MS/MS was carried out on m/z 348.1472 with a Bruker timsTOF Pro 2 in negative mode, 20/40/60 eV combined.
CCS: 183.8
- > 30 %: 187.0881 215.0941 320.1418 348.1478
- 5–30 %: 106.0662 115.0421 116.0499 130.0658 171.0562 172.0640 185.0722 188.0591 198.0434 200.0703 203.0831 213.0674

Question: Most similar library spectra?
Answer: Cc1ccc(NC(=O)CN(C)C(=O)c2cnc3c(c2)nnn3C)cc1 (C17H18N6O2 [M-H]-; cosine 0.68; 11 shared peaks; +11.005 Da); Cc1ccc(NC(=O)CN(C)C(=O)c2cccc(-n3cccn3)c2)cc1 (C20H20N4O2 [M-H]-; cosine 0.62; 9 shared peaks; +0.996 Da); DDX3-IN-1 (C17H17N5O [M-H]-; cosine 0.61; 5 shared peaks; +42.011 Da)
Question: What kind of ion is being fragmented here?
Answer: [M-H]-
Question: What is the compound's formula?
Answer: C19H19N5O2
Question: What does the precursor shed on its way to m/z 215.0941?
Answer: C8H7NO
Question: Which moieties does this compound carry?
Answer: amide; benzene ring
Question: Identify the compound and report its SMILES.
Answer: Cc1ccc(NC(=O)CN(C)C(=O)c2cccc(-n3ccnn3)c2)cc1
Question: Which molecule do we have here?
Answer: 2-{N-methyl-1-[3-(1H-1,2,3-triazol-1-yl)phenyl]formamido}-N-(4-methylphenyl)acetamide
